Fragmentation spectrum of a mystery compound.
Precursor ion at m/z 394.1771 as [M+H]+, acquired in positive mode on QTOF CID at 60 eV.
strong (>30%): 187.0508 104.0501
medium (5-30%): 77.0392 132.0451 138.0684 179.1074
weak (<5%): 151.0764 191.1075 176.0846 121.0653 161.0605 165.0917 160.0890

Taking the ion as [M+H]+, the neutral mass is 394.1771 - 1.0073 = 393.1698 Da.
Only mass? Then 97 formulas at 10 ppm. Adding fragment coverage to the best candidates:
C19H24FN3O5 -0.4 ppm, 100%
C15H23N9O2S +0.7 ppm, 100%
C20H28NO5P -1.7 ppm, 100%
C22H23N3O4 +2.5 ppm, 100%
Equal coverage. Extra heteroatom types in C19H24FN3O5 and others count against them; C22H23N3O4 stands (+2.5 ppm, RDBE 13).
How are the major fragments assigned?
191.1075 C12H15O2+, loss of C10H9N3O2
187.0508 C10H7N2O2+, loss of C12H17NO2
179.1074 C11H15O2+, loss of C11H9N3O2
151.0764 C9H11O2+, loss of C13H13N3O2
77.0392 C6H5+, loss of C16H19N3O4; phenyl
Cleaved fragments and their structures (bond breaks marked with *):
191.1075 *CCC(C*)c1cc(OC)cc(OC)c1
187.0508 *C(=O)c1nn(-c2ccccc2)cc1O
151.0764 *C(*)c1cc(OC)cc(OC)c1
77.0392 *c1ccccc1
It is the C22H23N3O4 compound drawn as COc1cc(OC)cc(C2CCN(C(=O)c3nn(-c4ccccc4)cc3O)C2)c1.
